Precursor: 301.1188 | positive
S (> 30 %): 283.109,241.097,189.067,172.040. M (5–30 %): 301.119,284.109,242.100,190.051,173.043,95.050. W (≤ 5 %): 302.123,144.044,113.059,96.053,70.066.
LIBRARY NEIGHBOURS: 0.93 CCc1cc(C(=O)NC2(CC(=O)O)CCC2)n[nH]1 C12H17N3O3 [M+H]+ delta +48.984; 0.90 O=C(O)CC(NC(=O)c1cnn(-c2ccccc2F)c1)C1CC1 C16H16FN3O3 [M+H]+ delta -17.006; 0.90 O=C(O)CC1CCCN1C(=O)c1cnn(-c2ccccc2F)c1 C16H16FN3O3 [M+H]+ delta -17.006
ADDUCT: [M+H]+
FORMULA: C16H16N2O4
SMILES: O=C(O)CC1(NC(=O)c2cccc(-c3cnco3)c2)CCC1
INSTRUMENT: Bruker timsTOF Pro 2
COLLISION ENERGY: 20 eV
CCS: 171.4
